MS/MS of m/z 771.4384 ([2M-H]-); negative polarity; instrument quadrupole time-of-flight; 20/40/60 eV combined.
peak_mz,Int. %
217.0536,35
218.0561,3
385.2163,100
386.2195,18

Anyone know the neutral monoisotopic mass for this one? 386.2230
Proposed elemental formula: C20H27FN6O
functional_groups: tertiary amine; urea; benzene ring; piperidine; pyrrolidine; aryl fluoride
What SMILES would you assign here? c1(CNC(=O)N2CCC(C3CCN(C)CC3)C2)nc(-c2ccc(F)cc2)n[nH]1
